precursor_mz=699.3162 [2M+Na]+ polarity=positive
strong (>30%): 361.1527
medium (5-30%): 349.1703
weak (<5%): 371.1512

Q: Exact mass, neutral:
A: 338.1630
Q: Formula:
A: C20H22N2O3
Q: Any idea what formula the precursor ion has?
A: C40H44N4NaO6+
Q: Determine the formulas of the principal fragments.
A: 361.1527 C20H22N2NaO3+
Q: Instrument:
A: Bruker timsTOF Pro 2
Q: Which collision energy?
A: 20 eV
Q: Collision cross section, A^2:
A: 262.9
